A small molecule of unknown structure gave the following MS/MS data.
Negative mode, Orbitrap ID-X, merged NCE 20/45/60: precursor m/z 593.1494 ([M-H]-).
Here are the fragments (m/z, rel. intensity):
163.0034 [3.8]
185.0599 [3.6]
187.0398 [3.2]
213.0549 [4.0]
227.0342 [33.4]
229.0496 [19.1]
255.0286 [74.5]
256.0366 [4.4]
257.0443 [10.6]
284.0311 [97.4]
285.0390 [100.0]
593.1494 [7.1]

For [M-H]- the neutral molecule weighs 593.1494 + 1.0073 = 594.1567.
At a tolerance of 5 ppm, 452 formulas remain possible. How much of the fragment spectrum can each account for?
C24H30N6O8S2 0.0 ppm, 100%
C30H28FN2O8P -0.1 ppm, 100%
C26H33F3O8S2 -0.4 ppm, 100%
C20H27FN6O14 -0.4 ppm, 100%
C27H30O15 -3.0 ppm, 100%
Equal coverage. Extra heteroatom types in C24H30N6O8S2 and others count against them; C27H30O15 stands (-3.0 ppm, RDBE 13).
Fragment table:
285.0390 C15H9O6-, loss of C12H20O9
284.0311 C15H8O6-, loss of C12H21O9
257.0443 C14H9O5-, loss of C13H20O10
256.0366 C14H8O5-, loss of C13H21O10
255.0286 C14H7O5-, loss of C13H22O10
163.0034 C8H3O4-, loss of C19H26O11
Formula C27H30O15 - structure c1cc(O)ccc1-c1oc2cc(O)cc(O)c2c(=O)c1OC1OC(COC2OC(C)C(O)C(O)C2O)C(O)C(O)C1O.
Which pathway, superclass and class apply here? Shikimates and Phenylpropanoids; Flavonoids
